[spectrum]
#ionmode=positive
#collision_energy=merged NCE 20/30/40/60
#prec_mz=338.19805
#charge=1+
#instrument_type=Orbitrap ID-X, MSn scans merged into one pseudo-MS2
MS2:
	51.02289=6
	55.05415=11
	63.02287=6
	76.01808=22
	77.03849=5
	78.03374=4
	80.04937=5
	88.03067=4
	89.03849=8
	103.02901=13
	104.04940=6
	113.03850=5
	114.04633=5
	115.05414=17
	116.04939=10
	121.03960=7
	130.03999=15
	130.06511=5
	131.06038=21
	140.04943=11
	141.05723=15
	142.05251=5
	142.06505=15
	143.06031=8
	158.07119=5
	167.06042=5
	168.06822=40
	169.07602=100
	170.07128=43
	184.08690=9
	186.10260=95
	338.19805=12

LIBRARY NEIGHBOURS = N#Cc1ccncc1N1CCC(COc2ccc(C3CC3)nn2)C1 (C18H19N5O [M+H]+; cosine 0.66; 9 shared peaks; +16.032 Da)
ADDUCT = [M+H]+
CANDIDATE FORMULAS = C11H25ClFN9 (+0.7 ppm), C19H23N5O (+1.5 ppm), C15H28FNO6 (+2.1 ppm), C19H31NS2 (+2.9 ppm), C15H31NO5S (-4.5 ppm); 11 CHNOPSFCl formulas within 5 ppm
FORMULA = C19H23N5O
PRECURSOR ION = C19H24N5O+
SMILES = CC(C)(C)c1ccc(OCC2CCN(c3cccnc3C#N)C2)nn1
